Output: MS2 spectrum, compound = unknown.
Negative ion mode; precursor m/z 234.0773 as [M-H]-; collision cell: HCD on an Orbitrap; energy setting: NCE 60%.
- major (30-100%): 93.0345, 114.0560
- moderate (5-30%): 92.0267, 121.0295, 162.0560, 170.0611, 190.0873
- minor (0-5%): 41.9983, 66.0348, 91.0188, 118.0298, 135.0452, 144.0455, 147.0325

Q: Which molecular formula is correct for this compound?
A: C12H13NO4
Q: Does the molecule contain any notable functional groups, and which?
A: carboxylic acid; amide; phenol; benzene ring; pyrrolidine
Q: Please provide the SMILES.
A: O=C(O)C1CCCN1C(=O)c1ccccc1O
